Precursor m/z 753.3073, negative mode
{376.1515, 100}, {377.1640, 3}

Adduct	[2M-H]-
Formula	C17H18F3N7
Instrument	Bruker timsTOF Pro 2
Collision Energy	20 eV
Ccs	263.5
